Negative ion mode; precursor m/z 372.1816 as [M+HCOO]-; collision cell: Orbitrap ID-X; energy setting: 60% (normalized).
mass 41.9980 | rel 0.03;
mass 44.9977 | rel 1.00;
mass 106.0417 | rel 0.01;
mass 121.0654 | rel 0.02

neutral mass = 327.1834
candidate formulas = C20H25NO3 (-0.1 ppm), C12H27ClFN5O2 (-1.0 ppm), C10H23F2N7O3 (+1.1 ppm), C15H26ClN5O (+2.5 ppm), C15H25F4NO2 (+3.8 ppm); 15 CHNOPSFCl formulas within 5 ppm
formula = C20H25NO3
precursor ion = C21H26NO5-
smiles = COc1cccc(CC(=O)NCC(C)(O)CCc2ccccc2)c1
